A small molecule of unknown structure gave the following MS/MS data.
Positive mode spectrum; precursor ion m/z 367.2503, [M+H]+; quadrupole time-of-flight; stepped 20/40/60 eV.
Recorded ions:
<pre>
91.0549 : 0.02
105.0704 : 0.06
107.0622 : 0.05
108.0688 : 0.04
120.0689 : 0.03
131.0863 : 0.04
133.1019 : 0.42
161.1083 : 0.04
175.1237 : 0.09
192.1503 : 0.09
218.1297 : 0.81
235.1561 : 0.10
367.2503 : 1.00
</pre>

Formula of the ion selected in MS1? C22H31N4O+
Label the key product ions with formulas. 235.1561 C12H19N4O+; 218.1297 C12H16N3O+; 192.1503 C11H18N3+; 175.1237 C11H15N2+; 133.1019 C10H13+; 108.0688 C6H8N2+; 107.0622 C6H7N2+; 105.0704 C8H9+
Hallmark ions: 91.0549 = benzyl/tropylium
Which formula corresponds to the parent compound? C22H30N4O
Q: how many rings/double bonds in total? 10
Translate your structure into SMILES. Cc1ccc(C(C)NC(=O)NCC2CCN(c3ccncc3)CC2)c(C)c1
